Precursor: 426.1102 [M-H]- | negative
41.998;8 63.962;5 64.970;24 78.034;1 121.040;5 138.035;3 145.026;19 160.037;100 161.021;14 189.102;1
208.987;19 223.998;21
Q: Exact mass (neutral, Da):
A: 427.1177
Q: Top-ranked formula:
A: C19H20F3N3O3S
Q: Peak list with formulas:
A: 41.998 CNO-
Q: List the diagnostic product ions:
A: 41.998 = cyanate
Q: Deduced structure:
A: O=C(c1ccncc1)N1CCC(CNS(=O)(=O)c2ccc(C(F)(F)F)cc2)CC1
Q: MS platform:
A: Orbitrap ID-X
Q: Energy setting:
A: NCE 60
